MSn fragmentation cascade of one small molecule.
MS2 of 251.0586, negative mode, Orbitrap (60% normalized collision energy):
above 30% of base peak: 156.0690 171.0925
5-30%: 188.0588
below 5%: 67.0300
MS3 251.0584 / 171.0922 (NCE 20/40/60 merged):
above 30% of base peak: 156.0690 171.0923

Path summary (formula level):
C12H12ClN2O2-, minus CHClO2 gives C11H11N2-
- Precursor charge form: [M+Cl]-
- Provide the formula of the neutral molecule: C12H12N2O2
- SMILES: CCc1[nH]c(-c2ccccc2)nc1C(=O)O
